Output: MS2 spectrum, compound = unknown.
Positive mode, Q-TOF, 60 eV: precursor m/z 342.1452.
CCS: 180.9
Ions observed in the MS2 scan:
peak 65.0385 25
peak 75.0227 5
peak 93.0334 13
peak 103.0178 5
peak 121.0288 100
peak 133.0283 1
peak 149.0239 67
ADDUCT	[M+H]+
FORMULA	C18H19N3O4
SMILES	C1CCC(c2noc(C3CC3)n2)CN1C(=O)c1cccc(C(=O)O)c1
